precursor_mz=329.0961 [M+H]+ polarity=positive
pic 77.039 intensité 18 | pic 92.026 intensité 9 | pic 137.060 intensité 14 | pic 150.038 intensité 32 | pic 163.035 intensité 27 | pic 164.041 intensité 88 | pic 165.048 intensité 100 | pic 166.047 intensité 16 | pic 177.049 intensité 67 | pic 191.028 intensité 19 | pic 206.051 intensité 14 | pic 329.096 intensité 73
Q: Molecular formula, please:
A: C17H16N2O3S
Q: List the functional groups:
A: amide, methoxy, benzene ring, thiazole
Q: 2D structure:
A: COc1ccc(OCC(=O)Nc2nc3ccc(C)cc3s2)cc1
Q: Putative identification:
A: 2-(4-methoxyphenoxy)-N-(6-methyl-1,3-benzothiazol-2-yl)acetamide
Q: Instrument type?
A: Bruker timsTOF Pro 2
Q: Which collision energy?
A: 20/40/60 eV combined
Q: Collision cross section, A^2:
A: 181.4
